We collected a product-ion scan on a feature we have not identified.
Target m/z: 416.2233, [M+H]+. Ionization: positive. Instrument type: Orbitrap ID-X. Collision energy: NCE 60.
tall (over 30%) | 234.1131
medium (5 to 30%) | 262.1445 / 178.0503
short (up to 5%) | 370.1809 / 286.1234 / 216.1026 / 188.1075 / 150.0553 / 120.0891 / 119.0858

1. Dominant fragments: 262.1445 C15H20NO3+, 234.1131 C13H16NO3+, 178.0503 C9H8NO3+
2. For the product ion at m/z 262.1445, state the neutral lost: C12H10
3. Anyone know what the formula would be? C27H29NO3
4. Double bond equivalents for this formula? 14
5. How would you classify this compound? Phenylquinolines
6. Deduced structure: CCOC(=O)C1=C(C)NC2=C(C(=O)CC(C)(C)C2)C1c1ccc(-c2ccccc2)cc1
7. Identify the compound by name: ITD-1
